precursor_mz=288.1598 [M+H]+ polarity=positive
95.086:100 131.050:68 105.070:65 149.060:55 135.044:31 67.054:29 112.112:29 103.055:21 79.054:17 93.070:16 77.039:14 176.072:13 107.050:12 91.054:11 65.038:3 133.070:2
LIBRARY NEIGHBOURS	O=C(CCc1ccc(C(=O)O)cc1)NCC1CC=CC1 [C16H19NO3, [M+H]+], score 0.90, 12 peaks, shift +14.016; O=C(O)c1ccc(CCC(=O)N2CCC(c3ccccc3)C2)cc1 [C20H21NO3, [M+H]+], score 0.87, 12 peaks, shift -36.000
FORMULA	C17H21NO3
PRECURSOR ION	C17H22NO3+
FRAGMENTS	131.050 C9H7O+; 105.070 C8H9+; 95.086 C7H11+
DIAGNOSTIC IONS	77.039 = phenyl
GROUPS	carboxylic acid, amide, benzene ring
NAME	4-(2-{[(cyclohex-3-en-1-yl)methyl]carbamoyl}ethyl)benzoic acid
SMILES	O=C(CCc1ccc(C(=O)O)cc1)NCC1CC=CCC1
INSTRUMENT	Bruker timsTOF Pro 2
COLLISION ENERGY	40 eV
CCS	172.3
